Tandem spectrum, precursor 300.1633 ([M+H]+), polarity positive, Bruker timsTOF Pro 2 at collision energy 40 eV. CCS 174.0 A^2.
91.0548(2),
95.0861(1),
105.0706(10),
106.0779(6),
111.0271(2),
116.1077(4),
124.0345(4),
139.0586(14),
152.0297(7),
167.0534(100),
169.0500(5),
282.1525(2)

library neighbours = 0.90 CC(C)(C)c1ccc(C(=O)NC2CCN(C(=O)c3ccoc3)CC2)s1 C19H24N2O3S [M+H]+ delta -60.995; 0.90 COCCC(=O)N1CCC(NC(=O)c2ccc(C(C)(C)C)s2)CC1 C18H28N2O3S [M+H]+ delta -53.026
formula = C15H25NO3S
fragments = 167.0534 C9H11OS+; 152.0297 C8H8OS+; 139.0586 C8H11S+
groups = amide; alcohol; thiophene
smiles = CN(CC(C)(CO)CO)C(=O)c1ccc(C(C)(C)C)s1
